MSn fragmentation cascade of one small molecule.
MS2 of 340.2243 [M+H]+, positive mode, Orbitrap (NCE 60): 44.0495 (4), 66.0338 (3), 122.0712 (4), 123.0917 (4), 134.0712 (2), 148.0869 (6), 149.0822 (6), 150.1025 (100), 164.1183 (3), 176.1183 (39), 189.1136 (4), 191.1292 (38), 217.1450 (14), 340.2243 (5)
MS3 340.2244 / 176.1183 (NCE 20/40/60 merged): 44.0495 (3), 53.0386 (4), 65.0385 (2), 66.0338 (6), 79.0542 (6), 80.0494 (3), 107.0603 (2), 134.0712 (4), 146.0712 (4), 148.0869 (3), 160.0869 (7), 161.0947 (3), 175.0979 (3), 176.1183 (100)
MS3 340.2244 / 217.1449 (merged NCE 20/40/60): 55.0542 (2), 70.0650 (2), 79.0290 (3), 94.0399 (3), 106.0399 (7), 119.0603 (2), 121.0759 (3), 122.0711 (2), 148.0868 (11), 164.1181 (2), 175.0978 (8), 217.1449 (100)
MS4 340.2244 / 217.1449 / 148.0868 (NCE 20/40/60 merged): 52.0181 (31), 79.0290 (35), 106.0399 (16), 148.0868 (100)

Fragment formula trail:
C18H26N7+, minus C8H12N4 gives C10H14N3+
C18H26N7+, minus C6H9N3 gives C12H17N4+, minus C4H7N gives C8H10N3+
Question: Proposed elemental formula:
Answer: C18H25N7
Question: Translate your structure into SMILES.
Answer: C1CN(c2ccnc(N3CCCC3)n2)CCN1c1ncnc(C)c1C
